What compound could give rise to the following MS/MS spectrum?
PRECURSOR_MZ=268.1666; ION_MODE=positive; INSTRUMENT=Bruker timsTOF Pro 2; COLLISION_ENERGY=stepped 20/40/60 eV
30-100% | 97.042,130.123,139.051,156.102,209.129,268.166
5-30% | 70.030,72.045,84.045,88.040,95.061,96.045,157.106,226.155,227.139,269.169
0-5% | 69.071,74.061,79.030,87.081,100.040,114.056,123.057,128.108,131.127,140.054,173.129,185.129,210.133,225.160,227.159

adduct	[M+H]+
neutral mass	267.1583
fragments	226.155 C11H20N3O2+; 209.129 C11H17N2O2+; 156.102 C8H14NO2+; 139.051 C6H7N2O2+; 130.123 C7H16NO+; 97.042 C4H5N2O+; 88.040 C3H6NO2+; 70.030 C3H4NO+
formula	C13H21N3O3
rdbe	5
smiles	CCCC1CN(C(=O)NCc2cnc(C)o2)CCO1
